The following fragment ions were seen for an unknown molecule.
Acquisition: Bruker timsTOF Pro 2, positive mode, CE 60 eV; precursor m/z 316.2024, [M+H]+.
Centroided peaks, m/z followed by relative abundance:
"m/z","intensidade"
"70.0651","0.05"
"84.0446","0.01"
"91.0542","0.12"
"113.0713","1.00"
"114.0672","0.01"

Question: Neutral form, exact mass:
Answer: 315.1947
Question: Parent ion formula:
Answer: C18H26N3O2+
Question: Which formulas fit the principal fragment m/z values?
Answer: 113.0713 C5H9N2O+; 91.0542 C7H7+; 70.0651 C4H8N+
Question: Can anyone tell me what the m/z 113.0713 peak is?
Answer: C5H9N2O+
Question: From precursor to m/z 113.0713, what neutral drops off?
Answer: C13H17NO
Question: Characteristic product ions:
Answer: 91.0542 = benzyl/tropylium
Question: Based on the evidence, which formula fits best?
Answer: C18H25N3O2
Question: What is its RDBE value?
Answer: 8
Question: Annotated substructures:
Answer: amide; urea; benzene ring
Question: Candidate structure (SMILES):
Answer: O=C(CN1CCCNC1=O)NC1CCCC1Cc1ccccc1
